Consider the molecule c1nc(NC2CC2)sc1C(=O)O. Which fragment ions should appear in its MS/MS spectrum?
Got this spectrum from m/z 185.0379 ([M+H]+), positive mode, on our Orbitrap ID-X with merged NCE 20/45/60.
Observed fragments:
<mz>41.038 58.995 73.010 86.006 88.021 97.993 99.014 100.009 101.017 113.017 114.037 125.017 141.048 143.999 145.006 157.007 158.027 185.038</mz>
<rel>45 92 20 37 102 59 31 50 37 29 23 30 39 30 30 31 26 999</rel>
<label>"C3H5+" "" "" "C3H4NS+" "" "C3H2N2S+" "" "C3H4N2S+" "C3H5N2S+" "C4H5N2S+" "" "C5H5N2S+" "C6H9N2S+" "C4H4N2O2S+" "C4H5N2O2S+" "C5H5N2O2S+" "" "C7H9N2O2S+"</label>
